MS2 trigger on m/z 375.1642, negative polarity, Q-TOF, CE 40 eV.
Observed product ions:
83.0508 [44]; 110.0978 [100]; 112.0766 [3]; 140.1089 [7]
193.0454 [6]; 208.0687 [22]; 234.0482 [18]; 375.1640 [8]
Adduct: [M-H]-
Formula: C19H22F2N4O2
Smiles: Cn1nc(-c2ccc(F)cc2F)cc1NC(=O)N1CCOCC2(CCC2)C1
